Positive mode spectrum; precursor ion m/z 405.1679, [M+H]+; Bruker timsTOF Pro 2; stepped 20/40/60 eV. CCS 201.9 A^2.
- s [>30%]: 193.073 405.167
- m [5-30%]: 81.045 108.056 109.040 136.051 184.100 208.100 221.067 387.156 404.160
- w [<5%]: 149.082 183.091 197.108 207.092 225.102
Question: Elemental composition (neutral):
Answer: C21H20N6O3
Question: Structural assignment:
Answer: Cn1c(=O)c2c(ncn2CC(=O)Nc2ccc(Nc3ccccc3)cc2)n(C)c1=O
